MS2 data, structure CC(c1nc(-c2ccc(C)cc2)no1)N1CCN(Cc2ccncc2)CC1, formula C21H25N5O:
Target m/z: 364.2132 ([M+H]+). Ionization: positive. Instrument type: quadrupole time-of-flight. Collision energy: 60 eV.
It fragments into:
BEGIN PEAKS
ion at 80.0500, 40
ion at 82.0657, 12
ion at 84.0812, 63
ion at 91.0546, 10
ion at 92.0499, 100
ion at 97.0765, 54
ion at 106.0655, 35
ion at 112.0998, 27
ion at 118.0655, 21
ion at 133.0763, 11
ion at 145.0761, 10
ion at 147.0921, 72
END PEAKS
CCS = 186.8
